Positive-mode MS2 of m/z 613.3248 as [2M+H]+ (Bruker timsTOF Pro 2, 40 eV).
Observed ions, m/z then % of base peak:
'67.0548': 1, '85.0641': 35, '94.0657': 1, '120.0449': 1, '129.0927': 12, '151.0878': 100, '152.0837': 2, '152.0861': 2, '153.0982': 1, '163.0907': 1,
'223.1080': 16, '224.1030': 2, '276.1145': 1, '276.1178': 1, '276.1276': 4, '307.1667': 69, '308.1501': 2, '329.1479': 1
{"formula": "C16H22N2O4", "smiles": "CNC(=O)c1ccc(NC(=O)C(C)OCC2CCCO2)cc1", "name": "N-methyl-4-{2-[(oxolan-2-yl)methoxy]propanamido}benzamide"}
